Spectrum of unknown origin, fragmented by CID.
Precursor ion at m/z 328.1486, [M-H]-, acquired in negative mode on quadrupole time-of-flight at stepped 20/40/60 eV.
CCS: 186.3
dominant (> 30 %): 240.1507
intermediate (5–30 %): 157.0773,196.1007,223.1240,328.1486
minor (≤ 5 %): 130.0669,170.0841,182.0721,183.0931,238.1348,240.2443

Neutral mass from [M-H]-: 328.1486 + 1.0073 = 329.1559 Da.
Of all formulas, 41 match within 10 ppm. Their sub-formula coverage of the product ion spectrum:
C16H25FNO3P +0.8 ppm, 99%
C18H23N3OS -0.9 ppm, 99%
C18H20FN3O2 +5.8 ppm, 99%
C21H19N3O +9.3 ppm, 99%
Same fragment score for C18H23N3OS and C21H19N3O; reported formula C18H23N3OS (error -0.9 ppm, RDBE 9).
Candidate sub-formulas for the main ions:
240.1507 C15H18N3-, loss of C3H4OS
223.1240 C15H15N2-, loss of C3H7NOS
196.1007 C13H12N2-, loss of C5H10NOS
183.0931 C12H11N2-, loss of C6H11NOS
157.0773 C10H9N2-, loss of C8H13NOS
Putative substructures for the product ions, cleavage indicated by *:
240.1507 *N1CCCCC1c1nc(-c2ccc(C)cc2)c[nH]1
223.1240 *CCCCC(*)c1nc(-c2ccc(C)cc2)c[nH]1
196.1007 *CCC(*)c1nc(-c2ccc(C)cc2)c[nH]1
183.0931 *CC(*)c1nc(-c2ccc(C)cc2)c[nH]1
The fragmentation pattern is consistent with CSCC(=O)N1CCCCC1c1nc(-c2ccc(C)cc2)c[nH]1, formula C18H23N3OS.
